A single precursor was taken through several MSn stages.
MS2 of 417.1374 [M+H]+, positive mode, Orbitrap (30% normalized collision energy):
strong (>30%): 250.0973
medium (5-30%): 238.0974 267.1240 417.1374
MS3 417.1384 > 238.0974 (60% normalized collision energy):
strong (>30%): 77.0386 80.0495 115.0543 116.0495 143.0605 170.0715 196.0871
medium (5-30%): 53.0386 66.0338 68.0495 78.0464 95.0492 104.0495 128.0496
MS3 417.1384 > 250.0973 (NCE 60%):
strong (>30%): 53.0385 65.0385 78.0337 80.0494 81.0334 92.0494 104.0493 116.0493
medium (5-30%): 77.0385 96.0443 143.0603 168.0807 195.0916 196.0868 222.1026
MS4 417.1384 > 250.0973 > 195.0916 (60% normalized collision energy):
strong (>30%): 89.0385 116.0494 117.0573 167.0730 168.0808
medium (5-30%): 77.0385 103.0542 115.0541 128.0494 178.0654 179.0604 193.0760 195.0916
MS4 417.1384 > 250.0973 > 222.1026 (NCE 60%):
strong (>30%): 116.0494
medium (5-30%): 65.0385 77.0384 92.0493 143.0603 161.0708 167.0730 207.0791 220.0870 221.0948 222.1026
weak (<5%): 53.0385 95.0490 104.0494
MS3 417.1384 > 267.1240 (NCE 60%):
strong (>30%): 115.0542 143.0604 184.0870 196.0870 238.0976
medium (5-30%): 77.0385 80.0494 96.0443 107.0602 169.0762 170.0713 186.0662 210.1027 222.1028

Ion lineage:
C23H21N4O2S+ -(C9H9NOS)-> C14H12N3O+
C23H21N4O2S+ -(C8H9NOS)-> C15H12N3O+ -(C2HNO)-> C13H11N2+
C23H21N4O2S+ -(C8H9NOS)-> C15H12N3O+ -(CO)-> C14H12N3+
C23H21N4O2S+ -(C8H6OS)-> C15H15N4O+
Question: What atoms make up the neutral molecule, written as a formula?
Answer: C23H20N4O2S
Question: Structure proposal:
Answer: c12cc(-c3ccccc3)[nH]n1c(=O)c1c(n2)CCN(C(=O)CSc2ccccc2)C1
